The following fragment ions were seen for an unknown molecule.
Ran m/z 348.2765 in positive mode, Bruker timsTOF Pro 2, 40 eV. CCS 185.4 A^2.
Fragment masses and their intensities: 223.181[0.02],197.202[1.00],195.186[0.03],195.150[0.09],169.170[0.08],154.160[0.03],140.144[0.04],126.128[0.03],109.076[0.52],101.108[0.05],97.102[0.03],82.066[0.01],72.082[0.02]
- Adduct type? [M+H]+
- Monoisotopic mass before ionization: 347.2685
- Proposed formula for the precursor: C19H34N5O+
- Fragment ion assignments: 197.202 C12H25N2+; 195.150 C11H19N2O+; 109.076 C6H9N2+
- What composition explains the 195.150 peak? C11H19N2O+
- Which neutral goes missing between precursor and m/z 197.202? C7H9N3O
- What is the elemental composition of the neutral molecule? C19H33N5O
- IHD? 6
- Structural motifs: tertiary amine; urea; pyrazole
- Structure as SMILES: CC(NC(=O)N1CCCN(CC2CCCCC2)CC1)c1ccn(C)n1
- Compound: 4-(cyclohexylmethyl)-N-[1-(1-methyl-1H-pyrazol-3-yl)ethyl]-1,4-diazepane-1-carboxamide
